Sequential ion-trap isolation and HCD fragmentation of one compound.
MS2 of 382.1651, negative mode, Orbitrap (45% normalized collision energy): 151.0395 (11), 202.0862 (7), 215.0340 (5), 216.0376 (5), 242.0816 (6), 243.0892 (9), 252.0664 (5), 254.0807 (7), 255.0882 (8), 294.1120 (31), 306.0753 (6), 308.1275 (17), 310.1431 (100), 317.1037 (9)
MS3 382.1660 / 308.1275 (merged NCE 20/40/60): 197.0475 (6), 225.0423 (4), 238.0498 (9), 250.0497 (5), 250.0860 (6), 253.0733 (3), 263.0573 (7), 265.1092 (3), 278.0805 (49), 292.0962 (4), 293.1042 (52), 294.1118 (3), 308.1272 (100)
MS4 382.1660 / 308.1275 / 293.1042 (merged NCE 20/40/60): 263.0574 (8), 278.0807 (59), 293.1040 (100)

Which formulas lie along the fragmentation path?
C22H24NO5-, minus C3H6O2 gives C19H18NO3-, minus CH3 gives C18H15NO3-
In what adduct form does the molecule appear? [M-H]-
From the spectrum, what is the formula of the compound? C22H25NO5
What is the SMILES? COc1ccc(C2(O)c3c(ccc(CC=C(C)C)c3O)NC(=O)C2OC)cc1
Identified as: peniprequinolone
Characteristic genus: Penicillium
